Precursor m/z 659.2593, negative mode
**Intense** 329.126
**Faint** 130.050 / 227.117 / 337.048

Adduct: [2M-H]-
Formula: C16H18N4O4
Precursor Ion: C32H35N8O8-
Fragments: 329.126 C16H17N4O4-
Rdbe: 10
Smiles: Cc1c(CC(=O)N2CCOCC2C(=O)O)nnn1-c1ccccc1
Instrument: Bruker timsTOF Pro 2
Collision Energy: 20 eV
Ccs: 240.9
